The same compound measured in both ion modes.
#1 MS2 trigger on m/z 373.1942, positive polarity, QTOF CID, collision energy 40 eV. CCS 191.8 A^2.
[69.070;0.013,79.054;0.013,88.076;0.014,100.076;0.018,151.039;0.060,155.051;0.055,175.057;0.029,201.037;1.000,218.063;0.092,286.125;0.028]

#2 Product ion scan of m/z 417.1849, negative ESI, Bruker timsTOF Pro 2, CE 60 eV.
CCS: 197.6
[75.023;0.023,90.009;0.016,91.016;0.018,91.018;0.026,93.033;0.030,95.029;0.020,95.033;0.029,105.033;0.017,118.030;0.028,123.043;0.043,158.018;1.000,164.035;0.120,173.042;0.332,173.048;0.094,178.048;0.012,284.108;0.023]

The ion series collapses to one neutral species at 372.1869 from 373.1942 as [M+H]+; 372.1867 from 417.1849 as [M+HCOO]-.
{"formula": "C18H26F2N2O4", "fragments": "from the [M+H]+ precursor, 218.063 C9H10F2NO3+; 201.037 C9H7F2O3+; 151.039 C8H7O3+", "smiles": "COc1cc(C(=O)NCC(C(C)C)N2CCOCC2)ccc1OC(F)F"}
